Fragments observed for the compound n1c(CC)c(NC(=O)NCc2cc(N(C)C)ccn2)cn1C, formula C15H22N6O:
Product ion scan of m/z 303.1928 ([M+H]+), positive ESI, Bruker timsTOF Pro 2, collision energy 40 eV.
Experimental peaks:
abundant, above 30% of base peak:
135.0923 [C8H11N2+], 152.1188 [C8H14N3+]
less abundant, 5-30%:
178.0981 [C9H12N3O+]
low abundance, below 5%:
108.0813, 152.0826 [C7H10N3O+]
CCS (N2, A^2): 178.7
